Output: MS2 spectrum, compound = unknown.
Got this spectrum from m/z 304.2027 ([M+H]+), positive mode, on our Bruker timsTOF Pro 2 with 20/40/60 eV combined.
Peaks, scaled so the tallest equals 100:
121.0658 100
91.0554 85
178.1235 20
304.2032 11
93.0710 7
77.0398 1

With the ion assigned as [M+H]+, the free molecule has mass 304.2027 - 1.0073 = 303.1954.
10 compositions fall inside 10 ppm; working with C17H25N3O2 (+2.5 ppm; RDBE 7).
Product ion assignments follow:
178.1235 C11H16NO+, loss of C6H10N2O
121.0658 C8H9O+, loss of C9H17N3O
93.0710 C7H9+, loss of C10H17N3O2
91.0554 C7H7+, loss of C10H19N3O2; benzyl/tropylium
Fragment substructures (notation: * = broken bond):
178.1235 *C(C)(C)NCc1ccccc1OC
121.0658 *Cc1ccccc1OC
93.0710 *Cc1ccccc1*
91.0554 *Cc1ccccc1*
Annotation: COc1ccccc1CNC(C)(C)c1noc(C(C)(C)C)n1, C17H25N3O2
